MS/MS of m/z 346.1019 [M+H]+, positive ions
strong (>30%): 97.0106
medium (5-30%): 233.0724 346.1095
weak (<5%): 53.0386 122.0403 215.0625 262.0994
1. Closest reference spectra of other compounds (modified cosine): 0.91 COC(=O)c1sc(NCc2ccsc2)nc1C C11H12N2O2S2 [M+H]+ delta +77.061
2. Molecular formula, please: C17H16FN3O2S
3. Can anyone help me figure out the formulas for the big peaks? 233.0724 C12H10FN2O2+; 215.0625 C12H8FN2O+; 97.0106 C5H5S+
4. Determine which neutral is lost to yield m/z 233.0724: C5H7NS
5. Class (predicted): Azoles / Pyrazoles
6. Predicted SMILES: N(Cc1cccs1)C(=O)c1nn(-c2ccc(F)cc2)cc1OCC
7. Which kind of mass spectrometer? Orbitrap ID-X
8. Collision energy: stepped or merged NCE 15/20/60
